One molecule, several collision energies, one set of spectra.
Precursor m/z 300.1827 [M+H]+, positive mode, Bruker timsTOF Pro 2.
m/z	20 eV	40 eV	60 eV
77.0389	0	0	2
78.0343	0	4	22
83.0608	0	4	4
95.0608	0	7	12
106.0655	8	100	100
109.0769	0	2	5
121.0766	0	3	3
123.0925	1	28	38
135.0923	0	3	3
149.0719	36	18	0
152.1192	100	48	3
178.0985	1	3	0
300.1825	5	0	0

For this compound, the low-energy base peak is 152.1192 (C8H14N3+) and the high-energy base peak is 106.0655 (C7H8N+).
{"fragments": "152.1192 C8H14N3+; 149.0719 C8H9N2O+; 123.0925 C7H11N2+; 106.0655 C7H8N+; 95.0608 C5H7N2+; 78.0343 C5H4N+", "formula": "C16H21N5O", "smiles": "CC(NC(=O)N1CCC(c2nccn2C)C1)c1ccccn1", "name": "3-(1-methyl-1H-imidazol-2-yl)-N-[1-(pyridin-2-yl)ethyl]pyrrolidine-1-carboxamide"}
